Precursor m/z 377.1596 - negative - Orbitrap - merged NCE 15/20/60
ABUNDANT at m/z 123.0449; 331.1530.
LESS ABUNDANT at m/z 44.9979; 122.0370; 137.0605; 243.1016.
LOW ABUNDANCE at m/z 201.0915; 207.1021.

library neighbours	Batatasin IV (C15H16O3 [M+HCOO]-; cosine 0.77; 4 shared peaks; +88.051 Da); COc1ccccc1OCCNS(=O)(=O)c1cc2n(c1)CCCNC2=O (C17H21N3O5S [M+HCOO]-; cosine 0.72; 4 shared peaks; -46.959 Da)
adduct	[M+HCOO]-
formula	C19H24O5
fragments	331.1530 C19H23O5-, 243.1016 C15H15O3-, 123.0449 C7H7O2-
class	Diphenylethers
groups	phenol, alcohol, benzene ring
smiles	Cc1cc(O)cc(Oc2cc(C)c(CC(O)C(C)(C)O)c(O)c2)c1
